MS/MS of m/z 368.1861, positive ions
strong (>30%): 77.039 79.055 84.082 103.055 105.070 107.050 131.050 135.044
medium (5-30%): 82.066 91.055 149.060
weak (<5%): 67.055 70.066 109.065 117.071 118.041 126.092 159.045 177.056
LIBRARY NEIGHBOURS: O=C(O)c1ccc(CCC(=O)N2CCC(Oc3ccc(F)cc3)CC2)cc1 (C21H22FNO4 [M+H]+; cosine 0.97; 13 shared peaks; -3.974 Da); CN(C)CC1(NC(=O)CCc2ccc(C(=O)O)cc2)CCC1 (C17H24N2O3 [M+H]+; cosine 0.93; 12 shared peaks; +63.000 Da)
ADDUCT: [M+H]+
NEUTRAL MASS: 367.1784
FORMULA: C22H25NO4
FRAGMENTS: 135.044 C8H7O2+, 131.050 C9H7O+, 107.050 C7H7O+, 105.070 C8H9+, 103.055 C8H7+, 84.082 C5H10N+, 79.055 C6H7+, 77.039 C6H5+
DIAGNOSTIC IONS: 91.055 = benzyl/tropylium, 84.082 = tetrahydropyridinium (piperidine type), 77.039 = phenyl
SMILES: c1(OC2CCN(C(=O)CCc3ccc(C(=O)O)cc3)CC2)ccc(C)cc1
INSTRUMENT: Bruker timsTOF Pro 2
COLLISION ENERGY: 60 eV
CCS: 196.9
